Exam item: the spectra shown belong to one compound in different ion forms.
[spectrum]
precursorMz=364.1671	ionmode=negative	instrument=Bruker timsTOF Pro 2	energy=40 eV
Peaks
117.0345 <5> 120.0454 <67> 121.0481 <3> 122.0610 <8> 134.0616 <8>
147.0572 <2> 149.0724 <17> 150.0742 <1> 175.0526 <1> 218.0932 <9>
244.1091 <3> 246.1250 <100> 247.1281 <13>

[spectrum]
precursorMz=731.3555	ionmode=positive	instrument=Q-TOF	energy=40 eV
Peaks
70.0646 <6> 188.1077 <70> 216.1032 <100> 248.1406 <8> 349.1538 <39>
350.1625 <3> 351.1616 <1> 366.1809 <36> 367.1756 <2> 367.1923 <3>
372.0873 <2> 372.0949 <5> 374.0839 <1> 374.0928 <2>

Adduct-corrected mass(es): 365.1744 from 364.1671 as [M-H]-, 365.1741 from 731.3555 as [2M+H]+.
- Formula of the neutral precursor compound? C21H23N3O3
- Label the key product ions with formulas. from the [M-H]- precursor, 246.1250 C13H16N3O2-, 218.0932 C11H12N3O2-, 149.0724 C8H9N2O-, 134.0616 C8H8NO-, 120.0454 C7H6NO-
- Inferred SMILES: O=C(N)c1ccc(CNC(=O)C2CCCN2C(=O)Cc2ccccc2)cc1
